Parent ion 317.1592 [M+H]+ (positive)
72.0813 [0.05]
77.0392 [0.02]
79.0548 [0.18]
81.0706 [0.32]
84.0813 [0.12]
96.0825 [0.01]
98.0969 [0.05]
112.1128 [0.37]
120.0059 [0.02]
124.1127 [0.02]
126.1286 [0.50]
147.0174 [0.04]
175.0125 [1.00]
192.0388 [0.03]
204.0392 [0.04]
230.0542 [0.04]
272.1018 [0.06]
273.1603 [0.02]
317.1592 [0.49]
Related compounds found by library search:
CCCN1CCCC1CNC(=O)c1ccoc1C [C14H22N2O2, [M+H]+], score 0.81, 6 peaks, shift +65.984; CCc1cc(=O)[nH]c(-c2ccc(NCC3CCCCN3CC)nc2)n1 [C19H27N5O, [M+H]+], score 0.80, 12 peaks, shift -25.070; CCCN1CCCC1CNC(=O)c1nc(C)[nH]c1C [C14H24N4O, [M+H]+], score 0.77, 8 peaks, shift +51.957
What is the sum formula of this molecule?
C14H19F3N4O
Identify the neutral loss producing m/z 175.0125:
C8H18N2
Propose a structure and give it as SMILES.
c1nc(C(F)(F)F)ncc1C(=O)NCC1CCCCN1CC
Which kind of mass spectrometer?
Bruker timsTOF Pro 2
CE:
40 eV
Collision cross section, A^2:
175.6
